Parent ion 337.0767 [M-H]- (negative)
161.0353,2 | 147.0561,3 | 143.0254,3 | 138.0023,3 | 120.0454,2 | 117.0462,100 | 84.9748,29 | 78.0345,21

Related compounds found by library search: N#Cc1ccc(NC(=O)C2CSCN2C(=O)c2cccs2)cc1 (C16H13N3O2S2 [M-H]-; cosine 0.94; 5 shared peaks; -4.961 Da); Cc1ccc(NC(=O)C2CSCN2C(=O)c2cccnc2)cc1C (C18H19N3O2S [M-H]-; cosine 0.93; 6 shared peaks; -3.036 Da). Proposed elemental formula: C17H14N4O2S. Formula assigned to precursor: C17H13N4O2S-. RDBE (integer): 13. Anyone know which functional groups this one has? amide; nitrile; thioether; benzene ring; pyridine. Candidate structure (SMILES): N#Cc1ccc(NC(=O)C2CSCN2C(=O)c2ccncc2)cc1. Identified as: N-(4-cyanophenyl)-3-(pyridine-4-carbonyl)-1,3-thiazolidine-4-carboxamide. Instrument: Bruker timsTOF Pro 2. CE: 60 eV. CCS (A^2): 179.4.
